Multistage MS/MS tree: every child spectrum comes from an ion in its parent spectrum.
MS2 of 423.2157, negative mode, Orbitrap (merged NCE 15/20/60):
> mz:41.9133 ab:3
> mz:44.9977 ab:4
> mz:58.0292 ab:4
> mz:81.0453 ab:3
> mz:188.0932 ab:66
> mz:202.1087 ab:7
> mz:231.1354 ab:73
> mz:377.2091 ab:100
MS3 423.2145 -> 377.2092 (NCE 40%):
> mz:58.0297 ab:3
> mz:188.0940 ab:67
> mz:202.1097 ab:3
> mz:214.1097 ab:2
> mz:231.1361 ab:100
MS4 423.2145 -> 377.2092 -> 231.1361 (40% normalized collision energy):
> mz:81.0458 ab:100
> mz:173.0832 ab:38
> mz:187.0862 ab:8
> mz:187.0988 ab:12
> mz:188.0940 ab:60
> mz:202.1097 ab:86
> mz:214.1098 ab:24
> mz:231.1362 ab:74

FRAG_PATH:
C22H27N6O3- -(CH2O2)-> C21H25N6O- -(C10H10O)-> C11H15N6-
adduct	[M+HCOO]-
formula	C21H26N6O
smiles	Cc1nc(NCCNC(=O)CCCc2ccccc2)cc(-n2ccnc2C)n1
